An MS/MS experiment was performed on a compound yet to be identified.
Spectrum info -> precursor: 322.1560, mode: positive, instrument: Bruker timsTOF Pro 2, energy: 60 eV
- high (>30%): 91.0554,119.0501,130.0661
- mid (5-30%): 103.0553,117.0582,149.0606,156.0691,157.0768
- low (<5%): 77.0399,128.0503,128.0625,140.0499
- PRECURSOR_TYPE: [M+H]+
- Which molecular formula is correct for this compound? C19H19N3O2
- Which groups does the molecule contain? amide; methoxy; benzene ring; pyrazole
- Best-matching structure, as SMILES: COCc1ccccc1C(=O)NCc1ccccc1-n1cccn1
- Title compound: 2-(methoxymethyl)-N-{[2-(1H-pyrazol-1-yl)phenyl]methyl}benzamide
